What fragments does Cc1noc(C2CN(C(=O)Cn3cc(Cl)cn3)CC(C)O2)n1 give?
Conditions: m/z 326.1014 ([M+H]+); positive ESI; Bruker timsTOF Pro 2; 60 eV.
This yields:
[79.0298,0.13] C4H3N2+
[83.0247,0.03] C3H3N2O+
[84.0815,0.02] C5H10N+
[87.9955,0.24]
[112.0762,0.07] C6H10NO+
[115.0062,1.00] C4H4ClN2+
